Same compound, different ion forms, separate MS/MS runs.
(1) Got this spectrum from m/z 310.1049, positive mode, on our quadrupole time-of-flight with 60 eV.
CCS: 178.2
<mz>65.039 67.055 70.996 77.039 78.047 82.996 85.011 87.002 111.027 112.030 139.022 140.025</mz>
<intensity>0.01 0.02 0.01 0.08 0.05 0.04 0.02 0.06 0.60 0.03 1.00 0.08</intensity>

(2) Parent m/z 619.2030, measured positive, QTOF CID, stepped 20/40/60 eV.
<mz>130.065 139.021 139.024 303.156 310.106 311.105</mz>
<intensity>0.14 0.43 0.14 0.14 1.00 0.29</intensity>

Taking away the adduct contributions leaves 309.0976 from 310.1049 as [M+H]+; 309.0979 from 619.2030 as [2M+H]+.
Which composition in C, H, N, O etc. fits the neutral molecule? C14H19N3OS2
Interpreted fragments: from the [M+H]+ precursor, 139.022 C7H7OS+; 111.027 C6H7S+; 87.002 C2H3N2S+
Write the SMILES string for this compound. Cc1scc(C(=O)NCc2nnc(C(C)(C)C)s2)c1C
Identify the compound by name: N-[(5-tert-butyl-1,3,4-thiadiazol-2-yl)methyl]-4,5-dimethylthiophene-3-carboxamide
